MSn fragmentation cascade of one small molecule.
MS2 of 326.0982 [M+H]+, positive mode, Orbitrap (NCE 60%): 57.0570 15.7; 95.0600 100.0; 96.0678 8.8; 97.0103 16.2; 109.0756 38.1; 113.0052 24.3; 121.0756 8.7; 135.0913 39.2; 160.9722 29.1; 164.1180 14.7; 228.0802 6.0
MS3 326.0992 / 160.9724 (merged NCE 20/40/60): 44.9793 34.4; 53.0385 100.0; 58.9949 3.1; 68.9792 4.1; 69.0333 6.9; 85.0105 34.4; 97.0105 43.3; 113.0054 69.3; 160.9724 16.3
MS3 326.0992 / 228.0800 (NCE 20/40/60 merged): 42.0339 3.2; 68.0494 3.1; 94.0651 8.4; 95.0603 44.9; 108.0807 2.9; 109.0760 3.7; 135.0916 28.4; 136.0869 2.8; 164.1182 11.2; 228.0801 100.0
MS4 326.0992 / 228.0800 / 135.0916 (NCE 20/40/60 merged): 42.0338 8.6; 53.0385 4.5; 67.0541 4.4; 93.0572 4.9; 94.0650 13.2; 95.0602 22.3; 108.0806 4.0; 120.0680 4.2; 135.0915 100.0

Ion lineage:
C14H20N3O2S2+, minus C9H15N3 gives C5H5O2S2+
C14H20N3O2S2+, minus C5H6S gives C9H14N3O2S+, minus CH3NO2S gives C8H11N2+
What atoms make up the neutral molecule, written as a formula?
C14H19N3O2S2
Assigned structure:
Cc1ccc(S(=O)(=O)N2CCCC(c3ccn(C)n3)C2)s1
